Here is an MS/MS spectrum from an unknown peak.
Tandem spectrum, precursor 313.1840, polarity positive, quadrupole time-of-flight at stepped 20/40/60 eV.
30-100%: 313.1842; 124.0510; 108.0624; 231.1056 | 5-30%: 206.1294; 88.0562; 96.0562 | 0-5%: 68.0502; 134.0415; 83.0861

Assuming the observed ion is [M+H]+, M is 313.1840 - 1.0073 = 312.1767 Da.
For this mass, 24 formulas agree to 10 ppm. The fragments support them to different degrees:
C10H20N10O2 -1.1 ppm, 47%
C15H22F2N4O +1.8 ppm, 100%
C8H19F3N10 +6.7 ppm, 31%
C14H24N4O4 -9.7 ppm, 57%
The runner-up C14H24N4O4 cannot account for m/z 231.1056, which C15H22F2N4O explains as C9H13F2N4O+.
Record: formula C15H22F2N4O; mass accuracy +1.8 ppm; RDBE 6; chosen by fragment support.
Major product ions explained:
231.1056 C9H13F2N4O+, loss of C6H10
206.1294 C11H16N3O+, loss of C4H7F2N
124.0510 C5H6N3O+, loss of C10H17F2N
108.0624 C4H8F2N+, loss of C11H15N3O
96.0562 C4H6N3+, loss of C11H17F2NO
88.0562 C4H7FN+, loss of C11H16FN3O
Hit: N-(1-cyclohexyl-5-methyl-1H-pyrazol-3-yl)-3,3-difluoropyrrolidine-1-carboxamide, C15H22F2N4O, Cc1cc(NC(=O)N2CCC(F)(F)C2)nn1C1CCCCC1
